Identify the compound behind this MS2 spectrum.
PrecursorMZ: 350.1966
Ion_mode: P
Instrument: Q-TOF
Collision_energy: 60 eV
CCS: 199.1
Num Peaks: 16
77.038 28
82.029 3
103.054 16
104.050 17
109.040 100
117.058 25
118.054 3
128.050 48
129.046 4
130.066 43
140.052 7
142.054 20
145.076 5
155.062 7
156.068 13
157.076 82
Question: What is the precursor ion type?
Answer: [M+H]+
Question: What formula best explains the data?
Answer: C20H23N5O
Question: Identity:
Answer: 1-cyclopentyl-5-methyl-N-[(1-phenyl-1H-pyrazol-4-yl)methyl]-1H-pyrazole-4-carboxamide
Question: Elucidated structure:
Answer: C1CCCC1n1ncc(C(=O)NCc2cnn(-c3ccccc3)c2)c1C
